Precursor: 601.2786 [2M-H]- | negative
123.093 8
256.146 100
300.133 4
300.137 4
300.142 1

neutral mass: 301.1426
formula: C16H19N3O3
smiles: CC(C)Cn1cc(C(=O)Nc2ccccc2CC(=O)O)cn1
name: 2-{2-[1-(2-methylpropyl)-1H-pyrazole-4-amido]phenyl}acetic acid
instrument: Bruker timsTOF Pro 2
collision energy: 40 eV
ccs: 241.7
